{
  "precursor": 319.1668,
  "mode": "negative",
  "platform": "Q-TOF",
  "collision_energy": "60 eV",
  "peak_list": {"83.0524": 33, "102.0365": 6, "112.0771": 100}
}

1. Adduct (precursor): [M-H]-
2. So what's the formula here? C17H24N2O4
3. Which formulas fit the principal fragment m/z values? 112.0771 C6H10NO-; 102.0365 C7H4N-
4. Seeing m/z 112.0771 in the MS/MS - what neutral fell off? C11H13NO3
5. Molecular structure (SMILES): CCOCC1CCCN(C(=O)NCc2ccc(C(=O)O)cc2)C1
